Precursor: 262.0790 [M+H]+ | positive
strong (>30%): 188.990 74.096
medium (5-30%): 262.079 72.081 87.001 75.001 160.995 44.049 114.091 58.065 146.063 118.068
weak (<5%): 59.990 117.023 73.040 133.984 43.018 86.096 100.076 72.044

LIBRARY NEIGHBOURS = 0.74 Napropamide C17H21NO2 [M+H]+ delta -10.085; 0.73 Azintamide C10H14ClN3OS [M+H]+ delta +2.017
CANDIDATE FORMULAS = C8H15N5OS2 (-0.3 ppm), C6H17FN3O3PS (+1.9 ppm), C8H7N9O2 (-2.1 ppm), C10H10F3N3O2 (-3.0 ppm), C11H14F2NO2P (-5.0 ppm); 10 CHNOPSFCl formulas within 5 ppm
FORMULA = C8H15N5OS2
FRAGMENTS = 188.990 C4H5N4OS2+; 74.096 C4H12N+; 72.081 C4H10N+
GROUPS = amide; thioether
SMILES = C(C)N(CC)C(=O)CSc1n[nH]c(=S)n1N
INSTRUMENT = Orbitrap ID-X
COLLISION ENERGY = merged NCE 20/30/60
